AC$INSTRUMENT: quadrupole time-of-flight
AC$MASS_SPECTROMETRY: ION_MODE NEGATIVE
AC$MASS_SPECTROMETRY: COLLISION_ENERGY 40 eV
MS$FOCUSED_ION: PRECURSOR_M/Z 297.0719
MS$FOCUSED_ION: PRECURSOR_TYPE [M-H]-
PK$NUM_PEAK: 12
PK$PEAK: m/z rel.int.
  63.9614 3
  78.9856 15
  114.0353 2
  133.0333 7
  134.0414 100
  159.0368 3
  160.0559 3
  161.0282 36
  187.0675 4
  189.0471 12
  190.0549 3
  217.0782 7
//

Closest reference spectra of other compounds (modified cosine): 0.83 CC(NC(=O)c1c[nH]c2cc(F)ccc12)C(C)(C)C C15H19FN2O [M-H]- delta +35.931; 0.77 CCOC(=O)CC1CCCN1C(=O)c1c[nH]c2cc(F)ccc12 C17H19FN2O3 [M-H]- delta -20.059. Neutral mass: 298.0787. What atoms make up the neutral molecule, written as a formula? C13H15FN2O3S. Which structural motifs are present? amide; sulfone; benzene ring; indole; aryl fluoride. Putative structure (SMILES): CS(=O)(=O)CCCNC(=O)c1c[nH]c2ccc(F)cc12.
